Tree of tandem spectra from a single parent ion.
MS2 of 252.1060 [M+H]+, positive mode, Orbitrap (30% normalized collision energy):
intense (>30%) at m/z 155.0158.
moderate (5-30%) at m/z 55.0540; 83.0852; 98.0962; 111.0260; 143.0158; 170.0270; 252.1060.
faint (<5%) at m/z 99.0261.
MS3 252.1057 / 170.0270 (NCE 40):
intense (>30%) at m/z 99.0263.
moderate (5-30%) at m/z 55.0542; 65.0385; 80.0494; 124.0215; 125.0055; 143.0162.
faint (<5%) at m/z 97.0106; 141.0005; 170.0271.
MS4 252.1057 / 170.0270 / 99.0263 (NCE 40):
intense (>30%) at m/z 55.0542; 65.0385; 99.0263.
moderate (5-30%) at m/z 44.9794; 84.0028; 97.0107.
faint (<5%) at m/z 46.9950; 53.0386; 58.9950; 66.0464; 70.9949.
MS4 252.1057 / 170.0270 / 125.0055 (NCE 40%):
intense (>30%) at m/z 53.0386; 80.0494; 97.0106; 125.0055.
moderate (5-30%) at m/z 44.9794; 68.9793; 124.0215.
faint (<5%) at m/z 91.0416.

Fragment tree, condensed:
C13H18NO2S+, minus C6H10 gives C7H8NO2S+, minus C2HNO2 gives C5H7S+
C13H18NO2S+, minus C6H10 gives C7H8NO2S+, minus CH3NO gives C6H5OS+
Chemical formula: C13H17NO2S
Can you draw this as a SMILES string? O=C(O)c1cc2c(s1)CN(C1CCCCC1)C2
